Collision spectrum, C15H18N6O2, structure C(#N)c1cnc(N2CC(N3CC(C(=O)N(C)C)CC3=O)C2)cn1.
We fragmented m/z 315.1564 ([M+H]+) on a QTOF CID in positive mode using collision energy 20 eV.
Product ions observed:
S, > 30 %: 159.067,315.157. M, 5–30 %: 140.071,154.087,157.098,183.114,188.093. W, ≤ 5 %: 128.071,166.086,195.113,297.145.
